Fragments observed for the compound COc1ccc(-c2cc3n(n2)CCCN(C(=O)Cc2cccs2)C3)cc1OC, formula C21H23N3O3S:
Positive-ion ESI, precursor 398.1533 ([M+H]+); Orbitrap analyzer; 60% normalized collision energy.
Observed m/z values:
245.1288: 38 / 243.1132: 9 /
231.1132: 21 / 230.1051: 7 /
229.0976: 15 / 218.1053: 7 /
217.0975: 100 / 202.0740: 5 /
200.0946: 6 / 190.0864: 6 /
97.0105: 97 / 70.0649: 21
